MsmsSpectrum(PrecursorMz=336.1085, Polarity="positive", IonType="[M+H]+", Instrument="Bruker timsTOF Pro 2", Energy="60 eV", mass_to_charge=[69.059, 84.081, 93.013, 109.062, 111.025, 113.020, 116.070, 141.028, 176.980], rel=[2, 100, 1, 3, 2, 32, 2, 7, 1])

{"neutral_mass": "335.1003", "fragments": "113.020 C6H3F2+, 84.081 C5H10N+", "formula": "C14H19F2NO4S", "smiles": "COCC1CN(S(=O)(=O)c2cccc(F)c2F)CC(C)(C)O1", "name": "4-(2,3-difluorobenzenesulfonyl)-6-(methoxymethyl)-2,2-dimethylmorpholine"}
